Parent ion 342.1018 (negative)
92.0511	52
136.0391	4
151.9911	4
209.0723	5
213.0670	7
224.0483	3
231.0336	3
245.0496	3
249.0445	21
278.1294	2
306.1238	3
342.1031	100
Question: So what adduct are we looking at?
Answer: [M-H]-
Question: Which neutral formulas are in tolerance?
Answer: C18H18ClN3O2 (+0.9 ppm), C13H23F2NO3S2 (+1.0 ppm), C16H14FN5O3 (+2.9 ppm), C17H23Cl2NO2 (-4.4 ppm); 66 CHNOPSFCl formulas within 10 ppm
Question: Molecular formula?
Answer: C18H18ClN3O2
Question: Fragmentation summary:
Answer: 249.0445 C12H10ClN2O2-, 213.0670 C12H9N2O2-, 209.0723 C13H9N2O-, 151.9911 C7H3ClNO-, 92.0511 C6H6N-
Question: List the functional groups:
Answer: amide; benzene ring; pyridine; pyrrolidine; aryl chloride
Question: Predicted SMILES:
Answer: Cc1cc(C(=O)Nc2cc(Cl)ccc2C(=O)N2CCCC2)ccn1
Question: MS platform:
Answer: Bruker timsTOF Pro 2
Question: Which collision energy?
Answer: 40 eV
Question: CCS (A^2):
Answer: 181.2
